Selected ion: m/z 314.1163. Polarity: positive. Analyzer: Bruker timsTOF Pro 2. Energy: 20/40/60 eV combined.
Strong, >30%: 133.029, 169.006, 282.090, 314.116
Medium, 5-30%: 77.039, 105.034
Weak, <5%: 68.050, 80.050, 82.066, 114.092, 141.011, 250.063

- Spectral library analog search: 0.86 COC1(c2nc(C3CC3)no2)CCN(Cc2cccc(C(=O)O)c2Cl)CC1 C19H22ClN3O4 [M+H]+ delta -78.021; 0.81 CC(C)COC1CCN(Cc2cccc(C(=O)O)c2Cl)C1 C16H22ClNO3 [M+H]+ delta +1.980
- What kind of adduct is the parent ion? [M+H]+
- Formula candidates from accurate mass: C14H20FN3S2 (+2.4 ppm), C11H13F2N7O2 (-2.7 ppm), C15H20ClNO4 (+3.0 ppm), C13H16F5NO2 (-3.5 ppm), C11H16FN7OS (-9.8 ppm); 46 CHNOPSFCl formulas within 10 ppm
- Neutral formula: C15H20ClNO4
- Fragment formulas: 282.090 C14H17ClNO3+, 250.063 C13H13ClNO2+, 169.006 C8H6ClO2+, 133.029 C8H5O2+, 105.034 C7H5O+, 77.039 C6H5+
- Compound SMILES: COCC1CC(OC)CN1Cc1cccc(C(=O)O)c1Cl
